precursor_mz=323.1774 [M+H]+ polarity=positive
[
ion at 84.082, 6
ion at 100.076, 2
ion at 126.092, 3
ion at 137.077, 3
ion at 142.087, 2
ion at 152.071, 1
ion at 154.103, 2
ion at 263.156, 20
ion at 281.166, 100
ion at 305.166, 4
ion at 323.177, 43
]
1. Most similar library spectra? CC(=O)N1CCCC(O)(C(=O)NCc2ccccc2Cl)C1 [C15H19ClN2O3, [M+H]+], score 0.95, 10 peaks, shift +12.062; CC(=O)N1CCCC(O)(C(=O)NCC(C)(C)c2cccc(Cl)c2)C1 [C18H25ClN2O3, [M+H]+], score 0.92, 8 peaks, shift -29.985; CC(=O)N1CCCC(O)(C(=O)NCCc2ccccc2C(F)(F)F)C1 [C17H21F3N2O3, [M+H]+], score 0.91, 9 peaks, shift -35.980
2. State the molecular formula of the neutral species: C17H23FN2O3
3. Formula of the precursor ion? C17H24FN2O3+
4. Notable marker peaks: 84.082 = tetrahydropyridinium (piperidine type)
5. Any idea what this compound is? 1-acetyl-N-[2-(4-fluoro-2-methylphenyl)ethyl]-3-hydroxypiperidine-3-carboxamide
6. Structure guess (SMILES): CC(=O)N1CCCC(O)(C(=O)NCCc2ccc(F)cc2C)C1
7. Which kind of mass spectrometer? Bruker timsTOF Pro 2
8. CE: 20 eV
9. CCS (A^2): 169.4
